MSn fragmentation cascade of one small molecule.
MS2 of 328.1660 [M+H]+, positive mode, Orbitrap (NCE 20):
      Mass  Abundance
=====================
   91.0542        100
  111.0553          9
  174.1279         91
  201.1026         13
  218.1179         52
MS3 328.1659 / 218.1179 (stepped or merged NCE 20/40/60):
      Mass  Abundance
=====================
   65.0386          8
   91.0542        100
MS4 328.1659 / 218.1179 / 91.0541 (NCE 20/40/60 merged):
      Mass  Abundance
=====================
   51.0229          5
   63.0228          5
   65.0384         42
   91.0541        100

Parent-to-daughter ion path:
C18H22N3O3+, minus C5H6N2O gives C13H16NO2+, minus C6H9NO2 gives C7H7+
Formula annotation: C18H21N3O3
Propose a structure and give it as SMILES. Cc1nccc(OC2CCCN(C(=O)OCc3ccccc3)C2)n1
